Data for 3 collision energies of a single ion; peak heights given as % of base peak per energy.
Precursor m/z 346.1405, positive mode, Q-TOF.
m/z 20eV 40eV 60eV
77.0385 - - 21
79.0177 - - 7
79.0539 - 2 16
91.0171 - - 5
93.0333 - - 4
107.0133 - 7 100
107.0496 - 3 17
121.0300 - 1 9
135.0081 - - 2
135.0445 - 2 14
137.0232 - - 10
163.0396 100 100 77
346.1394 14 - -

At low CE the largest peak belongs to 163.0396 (C9H7O3+); by high CE, 107.0133 (C6H3O2+) is largest.
Anyone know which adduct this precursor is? [M+H]+. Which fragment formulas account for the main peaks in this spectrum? 163.0396 C9H7O3+, 137.0232 C7H5O3+, 135.0445 C8H7O2+, 107.0496 C7H7O+, 107.0133 C6H3O2+, 79.0539 C6H7+, 77.0385 C6H5+. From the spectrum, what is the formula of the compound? C17H19N3O5. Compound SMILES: Cc1nnc(C2CN(C(=O)c3cccc4c3OCCO4)CC(C)O2)o1.
